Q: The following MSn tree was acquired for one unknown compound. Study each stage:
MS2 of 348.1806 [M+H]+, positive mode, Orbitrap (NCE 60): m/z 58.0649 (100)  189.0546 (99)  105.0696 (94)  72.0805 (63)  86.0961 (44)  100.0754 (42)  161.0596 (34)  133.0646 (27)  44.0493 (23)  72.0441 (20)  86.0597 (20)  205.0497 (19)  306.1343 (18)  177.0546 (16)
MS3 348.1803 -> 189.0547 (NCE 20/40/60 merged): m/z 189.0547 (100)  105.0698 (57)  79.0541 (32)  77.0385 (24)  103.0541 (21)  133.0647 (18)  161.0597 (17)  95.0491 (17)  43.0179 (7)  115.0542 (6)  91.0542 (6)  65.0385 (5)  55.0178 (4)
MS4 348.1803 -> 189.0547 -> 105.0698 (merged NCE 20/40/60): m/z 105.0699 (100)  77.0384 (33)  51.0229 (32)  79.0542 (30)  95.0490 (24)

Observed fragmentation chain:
C19H26NO5+ -(C8H17NO2)-> C11H9O3+ -(C3O3)-> C8H9+
Elemental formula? C19H25NO5. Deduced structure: CCN(CC)C(=O)COc1ccc2oc(C)c(C(=O)OC(C)C)c2c1.
